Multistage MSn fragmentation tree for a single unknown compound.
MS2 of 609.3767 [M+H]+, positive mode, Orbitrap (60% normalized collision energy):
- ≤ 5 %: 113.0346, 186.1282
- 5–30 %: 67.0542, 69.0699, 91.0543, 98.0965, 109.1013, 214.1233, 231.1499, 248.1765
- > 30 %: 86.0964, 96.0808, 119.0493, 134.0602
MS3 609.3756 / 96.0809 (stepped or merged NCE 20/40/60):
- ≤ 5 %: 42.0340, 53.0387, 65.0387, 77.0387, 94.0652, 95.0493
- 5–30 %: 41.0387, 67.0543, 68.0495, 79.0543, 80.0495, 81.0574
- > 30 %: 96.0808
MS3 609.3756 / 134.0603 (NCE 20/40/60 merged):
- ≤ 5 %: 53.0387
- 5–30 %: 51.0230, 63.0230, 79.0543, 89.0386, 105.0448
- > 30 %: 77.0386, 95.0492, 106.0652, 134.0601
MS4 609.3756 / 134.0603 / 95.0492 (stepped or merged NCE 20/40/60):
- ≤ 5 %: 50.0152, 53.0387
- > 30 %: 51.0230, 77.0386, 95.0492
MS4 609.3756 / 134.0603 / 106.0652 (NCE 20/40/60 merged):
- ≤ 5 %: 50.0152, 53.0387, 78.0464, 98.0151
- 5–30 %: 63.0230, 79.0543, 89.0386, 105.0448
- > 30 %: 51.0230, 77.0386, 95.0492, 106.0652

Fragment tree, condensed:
C33H49N6O5+, minus C27H39N5O5 gives C6H10N+
C33H49N6O5+, minus C25H41N5O4 gives C8H8NO+, minus C2HN gives C6H7O+
C33H49N6O5+, minus C25H41N5O4 gives C8H8NO+, minus CO gives C7H8N+
Determine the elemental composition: C33H48N6O5
Which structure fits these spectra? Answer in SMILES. CCC(C)C(NC(=O)C(CC1CCCCC1)NC(=O)c1ccno1)C(=O)NCc1cccc(C(=O)N2CCC(CN)CC2)c1
